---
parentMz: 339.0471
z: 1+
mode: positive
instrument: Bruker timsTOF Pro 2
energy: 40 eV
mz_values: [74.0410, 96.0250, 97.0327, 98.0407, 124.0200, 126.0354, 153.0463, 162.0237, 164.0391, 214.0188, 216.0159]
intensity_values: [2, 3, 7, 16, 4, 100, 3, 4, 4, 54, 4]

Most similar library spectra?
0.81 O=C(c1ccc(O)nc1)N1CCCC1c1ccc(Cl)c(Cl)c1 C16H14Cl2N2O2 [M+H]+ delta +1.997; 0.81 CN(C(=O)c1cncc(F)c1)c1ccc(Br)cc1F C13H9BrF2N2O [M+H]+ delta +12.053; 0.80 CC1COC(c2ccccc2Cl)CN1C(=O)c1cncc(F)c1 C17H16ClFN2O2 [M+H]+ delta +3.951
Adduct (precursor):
[M+H]+
Formula:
C16H13Cl2FN2O
SMILES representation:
O=C(c1cncc(F)c1)N1CCCC1c1ccc(Cl)c(Cl)c1
